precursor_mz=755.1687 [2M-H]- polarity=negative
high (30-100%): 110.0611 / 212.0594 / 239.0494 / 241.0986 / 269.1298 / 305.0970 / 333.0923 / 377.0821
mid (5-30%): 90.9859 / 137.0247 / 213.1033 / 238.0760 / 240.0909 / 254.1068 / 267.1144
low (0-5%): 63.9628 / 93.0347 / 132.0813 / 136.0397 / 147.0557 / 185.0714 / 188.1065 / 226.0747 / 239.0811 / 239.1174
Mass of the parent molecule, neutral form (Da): 378.0886. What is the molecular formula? C17H18N2O6S. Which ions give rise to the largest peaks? 269.1298 C16H17N2O2-, 267.1144 C16H15N2O2-, 241.0986 C14H13N2O2-, 239.0494 C10H11N2O3S-, 110.0611 C6H8NO-. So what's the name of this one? 5-({[4-(1,1-dioxo-1lambda6,2-thiazolidin-2-yl)phenyl]formamido}methyl)-2-methylfuran-3-carboxylic acid. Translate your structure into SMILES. Cc1oc(CNC(=O)c2ccc(N3CCCS3(=O)=O)cc2)cc1C(=O)O. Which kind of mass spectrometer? Bruker timsTOF Pro 2. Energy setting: 60 eV. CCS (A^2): 268.7.
